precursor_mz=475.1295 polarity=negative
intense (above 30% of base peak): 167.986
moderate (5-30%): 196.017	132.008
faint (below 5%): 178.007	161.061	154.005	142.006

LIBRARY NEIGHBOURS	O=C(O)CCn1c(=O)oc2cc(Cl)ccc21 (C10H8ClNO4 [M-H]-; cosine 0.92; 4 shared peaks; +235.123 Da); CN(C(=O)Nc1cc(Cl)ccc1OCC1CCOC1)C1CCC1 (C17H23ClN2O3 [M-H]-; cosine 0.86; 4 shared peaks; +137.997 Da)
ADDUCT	[M+HCOO]-
NEUTRAL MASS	430.1295
CANDIDATE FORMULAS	C17H20F2N4O7 (+3.0 ppm), C18H19ClF4N6 (+4.0 ppm), C22H23ClN2O5 (+4.1 ppm), C15H28FN2O7PS (-6.0 ppm), C11H25ClF2N4O9 (+8.1 ppm); 238 CHNOPSFCl formulas within 10 ppm
FORMULA	C22H23ClN2O5
PRECURSOR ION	C23H24ClN2O7-
FRAGMENTS	196.017 C9H7ClNO2-; 167.986 C7H3ClNO2-; 161.061 C10H9O2-; 142.006 C6H5ClNO-; 132.008 C7H2NO2-
SMILES	CCOc1cc2c(cc1CNC(=O)CCn1c(=O)oc3cc(Cl)ccc31)OC(C)C2
INSTRUMENT	Bruker timsTOF Pro 2
COLLISION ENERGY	60 eV
CCS	204.6
